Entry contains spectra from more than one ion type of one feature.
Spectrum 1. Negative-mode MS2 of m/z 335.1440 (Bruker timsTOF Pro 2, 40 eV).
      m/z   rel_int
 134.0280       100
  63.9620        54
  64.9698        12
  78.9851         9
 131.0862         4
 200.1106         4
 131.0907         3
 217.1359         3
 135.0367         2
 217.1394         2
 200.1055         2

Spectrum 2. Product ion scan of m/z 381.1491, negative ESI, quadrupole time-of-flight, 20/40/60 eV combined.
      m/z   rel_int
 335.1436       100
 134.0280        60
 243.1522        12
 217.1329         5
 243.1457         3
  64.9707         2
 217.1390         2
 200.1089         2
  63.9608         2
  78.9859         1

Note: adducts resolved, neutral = 336.1513 from 335.1440 as [M-H]-, 336.1509 from 381.1491 as [M+HCOO]-.
{"formula": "C17H24N2O3S", "fragments": "from the [M+HCOO]- precursor, 335.1436 C17H23N2O3S-, 217.1329 C13H17N2O-, 134.0280 C4H8NO2S-", "smiles": "CC(NC(=O)N1CCS(=O)(=O)CC1)c1ccc2c(c1)CCCC2"}
